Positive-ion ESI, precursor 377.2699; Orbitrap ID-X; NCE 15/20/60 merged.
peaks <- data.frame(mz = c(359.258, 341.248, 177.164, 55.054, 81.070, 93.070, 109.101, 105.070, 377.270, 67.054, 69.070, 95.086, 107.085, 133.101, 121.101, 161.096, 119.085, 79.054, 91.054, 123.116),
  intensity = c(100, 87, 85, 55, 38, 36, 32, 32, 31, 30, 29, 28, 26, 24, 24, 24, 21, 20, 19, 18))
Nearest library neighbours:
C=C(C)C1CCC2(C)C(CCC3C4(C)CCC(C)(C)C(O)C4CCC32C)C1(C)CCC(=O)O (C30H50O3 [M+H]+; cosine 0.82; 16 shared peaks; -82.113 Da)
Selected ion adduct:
[M+H-2H2O]+
Give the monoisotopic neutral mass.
412.2825
Formula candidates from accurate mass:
C21H40ClF3N2 (+1.3 ppm), C17H36N10S (-1.8 ppm), C19H36F4N4O (+3.0 ppm), C23H40O6 (+3.1 ppm), C14H37FN10OS (-4.6 ppm); 21 CHNOPSFCl formulas within 5 ppm
Formula:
C23H40O6
Deduce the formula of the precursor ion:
C23H37O4+
Based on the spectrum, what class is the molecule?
Diterpenoids
Proposed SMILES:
CC(=CC(C)CC(CO)CC(C)CC(C)C(C)O)C=C(CC(C)C(=O)O)C(=O)O
